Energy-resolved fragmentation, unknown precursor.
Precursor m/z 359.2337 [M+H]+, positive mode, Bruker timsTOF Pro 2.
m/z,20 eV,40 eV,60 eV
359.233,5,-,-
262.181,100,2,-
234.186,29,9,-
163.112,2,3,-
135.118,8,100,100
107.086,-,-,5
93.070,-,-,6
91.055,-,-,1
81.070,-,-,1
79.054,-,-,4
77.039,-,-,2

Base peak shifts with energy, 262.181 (C16H24NO2+) first, then 135.118 (C10H15+) at the top of the ramp.
- MS2 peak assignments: 262.181 C16H24NO2+; 234.186 C15H24NO+; 135.118 C10H15+
- Provide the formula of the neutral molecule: C21H30N2O3
- SMILES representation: CC(C)C(NC(=O)C12CC3CC(CC(C3)C1)C2)C(=O)NCc1ccoc1
